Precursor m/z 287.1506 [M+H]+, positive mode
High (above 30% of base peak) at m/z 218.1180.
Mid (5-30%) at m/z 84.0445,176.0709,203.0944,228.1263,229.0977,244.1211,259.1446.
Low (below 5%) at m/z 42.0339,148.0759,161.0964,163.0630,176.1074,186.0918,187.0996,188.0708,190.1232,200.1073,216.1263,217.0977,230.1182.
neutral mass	286.1430
formula	C15H18N4O2
name	7-methoxy-1-(1-methyl-1H-1,2,3-triazole-4-carbonyl)-2,3,4,5-tetrahydro-1H-1-benzazepine
smiles	COc1ccc2c(c1)CCCCN2C(=O)c1cn(C)nn1
instrument	Orbitrap ID-X
collision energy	NCE 30
